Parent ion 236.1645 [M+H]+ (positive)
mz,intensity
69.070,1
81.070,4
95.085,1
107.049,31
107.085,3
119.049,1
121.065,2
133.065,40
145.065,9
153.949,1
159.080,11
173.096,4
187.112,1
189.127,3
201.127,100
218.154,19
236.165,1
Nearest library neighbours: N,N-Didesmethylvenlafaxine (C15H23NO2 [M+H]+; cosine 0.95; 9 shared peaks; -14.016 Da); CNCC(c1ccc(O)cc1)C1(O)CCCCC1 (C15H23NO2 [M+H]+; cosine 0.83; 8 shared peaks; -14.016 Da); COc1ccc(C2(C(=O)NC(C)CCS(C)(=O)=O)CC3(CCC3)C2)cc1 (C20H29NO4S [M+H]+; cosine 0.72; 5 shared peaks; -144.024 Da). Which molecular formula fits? C14H21NO2. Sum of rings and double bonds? 5. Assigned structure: NCC(c1ccc(O)cc1)C1(O)CCCCC1. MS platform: Orbitrap ID-X. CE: NCE 20.
